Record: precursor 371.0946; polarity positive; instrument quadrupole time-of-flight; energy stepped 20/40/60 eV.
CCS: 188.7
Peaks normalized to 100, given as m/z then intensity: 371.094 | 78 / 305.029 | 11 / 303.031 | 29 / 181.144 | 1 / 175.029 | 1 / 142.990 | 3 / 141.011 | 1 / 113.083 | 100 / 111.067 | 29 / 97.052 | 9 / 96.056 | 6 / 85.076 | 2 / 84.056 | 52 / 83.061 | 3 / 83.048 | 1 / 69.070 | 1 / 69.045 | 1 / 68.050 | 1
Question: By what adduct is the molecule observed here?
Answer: [M+H]+
Question: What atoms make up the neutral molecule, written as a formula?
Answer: C15H19ClN4O3S
Question: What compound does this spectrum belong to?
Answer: 5-chloro-2-(cyclobutylmethoxy)-N-[(1-methyl-1H-1,2,3-triazol-5-yl)methyl]benzene-1-sulfonamide
Question: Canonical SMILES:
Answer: Cn1nncc1CNS(=O)(=O)c1cc(Cl)ccc1OCC1CCC1
